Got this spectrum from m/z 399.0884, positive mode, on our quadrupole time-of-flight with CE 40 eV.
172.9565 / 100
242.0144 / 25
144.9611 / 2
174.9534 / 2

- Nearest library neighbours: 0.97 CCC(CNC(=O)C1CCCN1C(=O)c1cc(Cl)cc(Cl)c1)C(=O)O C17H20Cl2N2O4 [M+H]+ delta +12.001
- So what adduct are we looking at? [M+H]+
- Monoisotopic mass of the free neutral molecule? 398.0800
- Candidate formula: C18H20Cl2N2O4
- Which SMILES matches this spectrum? O=C(O)C1CCC(NC(=O)C2CCCN2C(=O)c2cc(Cl)cc(Cl)c2)C1
